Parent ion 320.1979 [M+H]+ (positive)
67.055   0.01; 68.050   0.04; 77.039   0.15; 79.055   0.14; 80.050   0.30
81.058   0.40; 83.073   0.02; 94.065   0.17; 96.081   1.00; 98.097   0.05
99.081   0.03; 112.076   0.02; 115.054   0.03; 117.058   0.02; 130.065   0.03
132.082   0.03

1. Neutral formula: C17H25N3O3
2. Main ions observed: 96.081 C6H10N+; 81.058 C5H7N+; 80.050 C5H6N+
3. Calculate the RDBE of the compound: 7
4. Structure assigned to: N-[(1R,2R)-1-amino-2,3-dihydro-1H-inden-2-yl]-4-hydroxy-4-(methoxymethyl)piperidine-1-carboxamide
5. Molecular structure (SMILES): COCC1(O)CCN(C(=O)NC2Cc3ccccc3C2N)CC1
6. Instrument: Bruker timsTOF Pro 2
7. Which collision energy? 60 eV
8. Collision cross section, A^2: 181.7
